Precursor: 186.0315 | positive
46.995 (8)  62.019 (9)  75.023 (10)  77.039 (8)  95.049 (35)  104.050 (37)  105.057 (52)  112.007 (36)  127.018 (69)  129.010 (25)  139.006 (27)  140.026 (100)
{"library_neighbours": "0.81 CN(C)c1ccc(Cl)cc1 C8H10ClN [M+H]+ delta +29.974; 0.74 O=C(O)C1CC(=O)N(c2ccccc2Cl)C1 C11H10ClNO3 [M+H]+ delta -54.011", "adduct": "[M+H]+", "neutral_mass": "185.0244", "formula": "C8H8ClNO2", "smiles": "O=C(O)CNc1ccc(Cl)cc1", "instrument": "Orbitrap ID-X", "collision_energy": "NCE 60%"}
